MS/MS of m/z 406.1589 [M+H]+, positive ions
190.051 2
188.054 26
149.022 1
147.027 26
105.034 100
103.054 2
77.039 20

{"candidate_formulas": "C31H19N (-0.3 ppm), C23H23N3O2S (+1.3 ppm), C19H23N3O7 (-4.9 ppm); 137 CHNOPSFCl formulas within 10 ppm", "formula": "C23H23N3O2S", "precursor_ion": "C23H24N3O2S+", "rdbe": "14", "smiles": "Cc1nc(-c2ccc(CNC(=O)C3CCCN3C(=O)c3ccccc3)cc2)cs1", "instrument": "Bruker timsTOF Pro 2", "collision_energy": "60 eV", "ccs": "187.2"}
